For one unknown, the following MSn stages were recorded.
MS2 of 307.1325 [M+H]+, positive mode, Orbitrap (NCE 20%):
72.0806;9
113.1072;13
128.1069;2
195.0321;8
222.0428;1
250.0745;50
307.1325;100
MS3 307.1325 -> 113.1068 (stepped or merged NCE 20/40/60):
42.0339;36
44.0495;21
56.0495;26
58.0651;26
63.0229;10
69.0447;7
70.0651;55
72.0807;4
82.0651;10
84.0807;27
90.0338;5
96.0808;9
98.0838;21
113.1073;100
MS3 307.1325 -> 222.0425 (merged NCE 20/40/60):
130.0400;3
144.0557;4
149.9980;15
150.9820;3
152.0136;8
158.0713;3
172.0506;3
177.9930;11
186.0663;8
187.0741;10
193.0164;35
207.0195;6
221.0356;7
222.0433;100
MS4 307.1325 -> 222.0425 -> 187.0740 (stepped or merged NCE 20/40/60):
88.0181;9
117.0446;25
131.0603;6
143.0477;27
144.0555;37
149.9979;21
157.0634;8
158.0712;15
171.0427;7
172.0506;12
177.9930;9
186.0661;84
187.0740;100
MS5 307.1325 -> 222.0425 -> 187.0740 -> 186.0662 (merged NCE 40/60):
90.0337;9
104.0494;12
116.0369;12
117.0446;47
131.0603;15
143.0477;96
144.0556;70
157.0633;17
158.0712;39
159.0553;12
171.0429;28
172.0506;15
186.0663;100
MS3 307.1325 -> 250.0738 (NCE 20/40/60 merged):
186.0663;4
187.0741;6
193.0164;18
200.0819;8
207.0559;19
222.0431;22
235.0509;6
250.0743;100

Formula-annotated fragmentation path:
C15H20ClN4O+ -(C9H7ClN2O)-> C6H13N2+
C15H20ClN4O+ -(C5H11N)-> C10H9ClN3O+ -(Cl)-> C10H9N3O+ -(H)-> C10H8N3O+
C15H20ClN4O+ -(C3H7N)-> C12H13ClN3O+
formula	C15H19ClN4O
smiles	COc1cc2ncnc(N3CCCN(C)CC3)c2cc1Cl
